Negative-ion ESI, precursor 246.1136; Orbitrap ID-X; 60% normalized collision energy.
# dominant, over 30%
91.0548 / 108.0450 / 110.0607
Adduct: [M-H]-
Formula: C14H17NO3
Fragments: 110.0607 C6H8NO-; 108.0450 C6H6NO-; 91.0548 C7H7-
Smiles: Cc1ccc(C(=O)N2CCCCC2C(=O)O)cc1
Name: 1-(4-METHYLBENZOYL)PIPERIDINE-2-CARBOXYLIC ACID
